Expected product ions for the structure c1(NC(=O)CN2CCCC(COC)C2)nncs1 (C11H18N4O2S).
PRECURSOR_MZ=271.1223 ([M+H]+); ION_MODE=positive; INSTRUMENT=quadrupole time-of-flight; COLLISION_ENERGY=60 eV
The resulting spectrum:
110.0973=100; 94.0663=40; 95.0745=32; 82.0659=24; 108.0819=20; 142.1235=20; 96.0813=17; 80.0507=11; 79.0558=10; 84.0826=7; 81.0710=6; 77.0392=6; 97.0899=5; 81.0582=5; 114.0129=5; 102.0124=4
